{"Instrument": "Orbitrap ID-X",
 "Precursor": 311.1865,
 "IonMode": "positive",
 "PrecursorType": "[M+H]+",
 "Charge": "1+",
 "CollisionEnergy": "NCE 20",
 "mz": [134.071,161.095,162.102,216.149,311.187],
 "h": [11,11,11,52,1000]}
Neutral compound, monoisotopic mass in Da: 310.1794
Possible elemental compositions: C18H22N4O (-0.4 ppm), C10H24ClFN8 (-1.4 ppm), C13H22F4N4 (+3.8 ppm), C17H26O5 (+3.9 ppm), C15H23FN4O2 (-4.1 ppm); 12 CHNOPSFCl formulas within 5 ppm
Formula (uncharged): C18H22N4O
Molecular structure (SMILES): Cc1cc(N2CCC(COc3ccccn3)C2)nc(C2CC2)n1
Assigned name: 2-cyclopropyl-4-methyl-6-{3-[(pyridin-2-yloxy)methyl]pyrrolidin-1-yl}pyrimidine
